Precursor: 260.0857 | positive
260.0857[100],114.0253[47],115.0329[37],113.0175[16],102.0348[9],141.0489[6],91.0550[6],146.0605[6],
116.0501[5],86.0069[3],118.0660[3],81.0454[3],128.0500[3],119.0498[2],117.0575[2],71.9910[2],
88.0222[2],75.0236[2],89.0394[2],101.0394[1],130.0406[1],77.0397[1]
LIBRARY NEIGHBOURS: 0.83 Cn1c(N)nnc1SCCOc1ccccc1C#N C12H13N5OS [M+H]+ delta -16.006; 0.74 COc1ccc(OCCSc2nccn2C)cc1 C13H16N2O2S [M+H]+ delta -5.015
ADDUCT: [M+H]+
CANDIDATE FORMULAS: C5H15ClFN7S (+0.8 ppm), C13H13N3OS (+1.9 ppm), C10H14FN3O2S (-2.5 ppm), C8H8F3N7 (-3.5 ppm), C9H19ClFNO2S (-9.6 ppm); 25 CHNOPSFCl formulas within 10 ppm
FORMULA: C13H13N3OS
PRECURSOR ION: C13H14N3OS+
FRAGMENTS: 146.0605 C9H8NO+, 141.0489 C6H9N2S+, 116.0501 C8H6N+, 115.0329 C4H7N2S+, 114.0253 C4H6N2S+, 113.0175 C4H5N2S+, 102.0348 C7H4N+, 91.0550 C7H7+
SMILES: Cn1ccnc1SCCOc1ccc(C#N)cc1
INSTRUMENT: Bruker timsTOF Pro 2
COLLISION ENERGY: stepped 20/40/60 eV
CCS: 161.7
